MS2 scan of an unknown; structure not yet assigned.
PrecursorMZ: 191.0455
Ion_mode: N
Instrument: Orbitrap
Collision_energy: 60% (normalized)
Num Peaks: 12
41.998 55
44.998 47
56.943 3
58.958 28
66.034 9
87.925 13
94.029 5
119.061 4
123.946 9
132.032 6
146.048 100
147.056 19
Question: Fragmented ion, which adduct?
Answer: [M-H]-
Question: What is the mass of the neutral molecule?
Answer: 192.0535
Question: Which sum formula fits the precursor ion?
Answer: C9H7N2O3-
Question: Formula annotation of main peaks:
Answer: 146.048 C8H6N2O-; 44.998 CHO2-; 41.998 CNO-
Question: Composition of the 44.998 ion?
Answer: CHO2-
Question: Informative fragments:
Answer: 41.998 = cyanate
Question: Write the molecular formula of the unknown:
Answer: C9H8N2O3
Question: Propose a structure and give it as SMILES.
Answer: O=C(O)Cc1ccc2[nH]c(=O)[nH]c2c1
